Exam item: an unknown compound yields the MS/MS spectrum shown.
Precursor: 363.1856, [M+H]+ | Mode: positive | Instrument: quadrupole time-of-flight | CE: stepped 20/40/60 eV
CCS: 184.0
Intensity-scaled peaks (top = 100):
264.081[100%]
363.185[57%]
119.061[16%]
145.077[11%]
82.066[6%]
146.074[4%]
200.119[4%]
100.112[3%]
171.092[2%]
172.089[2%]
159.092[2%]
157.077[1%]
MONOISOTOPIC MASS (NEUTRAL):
362.1776
What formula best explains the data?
C18H26N4O2S
Tentative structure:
O=S(=O)(N1CCCCCC1)N1CCC(c2nc3ccccc3[nH]2)CC1
